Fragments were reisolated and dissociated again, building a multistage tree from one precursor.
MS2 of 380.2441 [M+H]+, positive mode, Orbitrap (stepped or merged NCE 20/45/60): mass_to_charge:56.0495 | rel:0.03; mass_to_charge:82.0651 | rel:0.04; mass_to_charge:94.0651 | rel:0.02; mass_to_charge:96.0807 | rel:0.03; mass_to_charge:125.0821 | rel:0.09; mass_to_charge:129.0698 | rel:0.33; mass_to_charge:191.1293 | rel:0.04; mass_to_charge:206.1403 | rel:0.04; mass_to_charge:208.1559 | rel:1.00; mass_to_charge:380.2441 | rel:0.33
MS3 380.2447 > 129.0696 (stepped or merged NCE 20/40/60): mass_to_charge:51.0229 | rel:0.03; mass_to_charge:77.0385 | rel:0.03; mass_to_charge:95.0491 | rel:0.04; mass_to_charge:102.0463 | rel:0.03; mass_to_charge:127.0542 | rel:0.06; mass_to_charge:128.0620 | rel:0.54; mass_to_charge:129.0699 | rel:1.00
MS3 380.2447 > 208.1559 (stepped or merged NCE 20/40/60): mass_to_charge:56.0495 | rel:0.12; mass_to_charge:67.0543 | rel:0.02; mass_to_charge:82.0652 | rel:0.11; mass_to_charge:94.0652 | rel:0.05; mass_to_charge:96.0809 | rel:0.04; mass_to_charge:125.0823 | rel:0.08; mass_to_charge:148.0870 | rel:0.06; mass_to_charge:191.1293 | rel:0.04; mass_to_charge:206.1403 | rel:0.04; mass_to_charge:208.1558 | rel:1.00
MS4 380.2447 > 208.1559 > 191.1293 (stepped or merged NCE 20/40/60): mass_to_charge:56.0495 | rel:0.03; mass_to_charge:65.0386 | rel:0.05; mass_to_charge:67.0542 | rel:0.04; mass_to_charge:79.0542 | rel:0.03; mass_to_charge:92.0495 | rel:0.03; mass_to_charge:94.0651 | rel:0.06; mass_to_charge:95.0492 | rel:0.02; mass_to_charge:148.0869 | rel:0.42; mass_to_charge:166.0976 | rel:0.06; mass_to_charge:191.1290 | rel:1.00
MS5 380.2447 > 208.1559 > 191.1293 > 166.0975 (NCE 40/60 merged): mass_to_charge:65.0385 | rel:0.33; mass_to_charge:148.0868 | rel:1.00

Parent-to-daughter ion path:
C22H30N5O+ -(C12H21N5O)-> C10H9+
C22H30N5O+ -(C12H12O)-> C10H18N5+ -(H3N)-> C10H15N4+
1. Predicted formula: C22H29N5O
2. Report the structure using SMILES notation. O=C(CC1CCc2ccccc2C1)N1CCC(c2nnc3n2CCNC3)CC1
